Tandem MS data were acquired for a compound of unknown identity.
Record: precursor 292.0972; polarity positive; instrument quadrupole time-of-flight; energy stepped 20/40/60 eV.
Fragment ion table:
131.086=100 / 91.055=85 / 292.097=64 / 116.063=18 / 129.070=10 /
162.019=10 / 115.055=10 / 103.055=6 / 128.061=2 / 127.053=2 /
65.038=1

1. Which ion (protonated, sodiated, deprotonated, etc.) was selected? [M+Na]+
2. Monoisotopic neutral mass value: 269.1086
3. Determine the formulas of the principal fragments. 162.019 C3H9NNaO3S+; 131.086 C10H11+; 129.070 C10H9+; 116.063 C9H8+; 91.055 C7H7+
4. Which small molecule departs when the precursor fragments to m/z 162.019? C10H10
5. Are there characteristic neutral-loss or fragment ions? 91.055 = benzyl/tropylium
6. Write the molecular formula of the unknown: C13H19NO3S
7. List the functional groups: methoxy, sulfonamide, benzene ring
8. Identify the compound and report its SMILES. COCCS(=O)(=O)NC(c1ccccc1)C1CC1
